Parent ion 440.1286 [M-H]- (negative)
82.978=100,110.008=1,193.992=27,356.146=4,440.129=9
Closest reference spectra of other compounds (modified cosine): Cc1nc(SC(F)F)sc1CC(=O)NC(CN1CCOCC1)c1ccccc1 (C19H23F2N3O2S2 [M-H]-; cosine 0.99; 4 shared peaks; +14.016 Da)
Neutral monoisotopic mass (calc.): 441.1356
Best-fit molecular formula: C20H25F2N3O2S2
Assigned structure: Cc1ccc(C(CN2CCOCC2)NC(=O)Cc2sc(SC(F)F)nc2C)cc1
Instrument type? Bruker timsTOF Pro 2
Collision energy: 20/40/60 eV combined
CCS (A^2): 215.3
